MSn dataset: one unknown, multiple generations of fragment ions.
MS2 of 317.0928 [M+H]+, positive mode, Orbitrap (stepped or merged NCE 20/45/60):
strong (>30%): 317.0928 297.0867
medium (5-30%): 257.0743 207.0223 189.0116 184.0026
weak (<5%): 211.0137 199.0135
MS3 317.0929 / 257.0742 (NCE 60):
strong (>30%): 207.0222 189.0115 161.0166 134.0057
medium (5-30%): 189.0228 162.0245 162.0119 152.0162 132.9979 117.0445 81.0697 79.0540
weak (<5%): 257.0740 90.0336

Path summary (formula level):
C14H16F3N2OS+, minus F3H3 gives C14H13N2OS+
Q: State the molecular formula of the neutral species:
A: C14H15F3N2OS
Q: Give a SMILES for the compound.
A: c1(C(F)(F)F)cccc2sc(N3CCC(CO)CC3)nc12
